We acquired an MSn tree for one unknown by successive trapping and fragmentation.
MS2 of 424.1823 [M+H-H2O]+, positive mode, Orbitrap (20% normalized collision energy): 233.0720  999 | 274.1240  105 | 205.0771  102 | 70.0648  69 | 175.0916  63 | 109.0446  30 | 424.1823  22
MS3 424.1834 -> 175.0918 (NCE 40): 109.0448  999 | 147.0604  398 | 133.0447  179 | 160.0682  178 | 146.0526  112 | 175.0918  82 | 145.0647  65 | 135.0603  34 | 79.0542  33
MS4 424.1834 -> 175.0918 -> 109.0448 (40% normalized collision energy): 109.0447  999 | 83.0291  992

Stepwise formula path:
C24H24F2N3O2+ -(C12H12FN3O2)-> C12H12F+ -(C5H6)-> C7H6F+
FORMULA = C24H25F2N3O3
SMILES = Cc1cc(-c2noc(CCC(=O)N3CCCC3CC(O)c3ccc(F)cc3)n2)ccc1F
